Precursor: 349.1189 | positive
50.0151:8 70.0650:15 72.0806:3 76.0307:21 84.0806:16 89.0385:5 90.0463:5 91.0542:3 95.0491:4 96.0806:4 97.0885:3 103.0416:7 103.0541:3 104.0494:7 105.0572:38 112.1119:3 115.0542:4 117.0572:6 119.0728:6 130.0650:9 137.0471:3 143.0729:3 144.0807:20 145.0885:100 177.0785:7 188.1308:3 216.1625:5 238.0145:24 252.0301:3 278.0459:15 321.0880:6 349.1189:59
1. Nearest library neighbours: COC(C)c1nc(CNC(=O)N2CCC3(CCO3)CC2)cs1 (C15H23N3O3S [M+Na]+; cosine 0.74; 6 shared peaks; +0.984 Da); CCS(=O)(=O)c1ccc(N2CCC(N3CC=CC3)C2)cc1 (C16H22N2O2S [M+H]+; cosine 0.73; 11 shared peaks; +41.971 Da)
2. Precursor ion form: [M+H]+
3. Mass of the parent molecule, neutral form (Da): 348.1119
4. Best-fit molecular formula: C15H19F3N2O2S
5. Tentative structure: O=S(=O)(c1ccc(N2CCC(N3CCCC3)C2)cc1)C(F)(F)F
6. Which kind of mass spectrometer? Orbitrap ID-X, MSn scans merged into one pseudo-MS2
7. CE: merged NCE 20/40/45/60
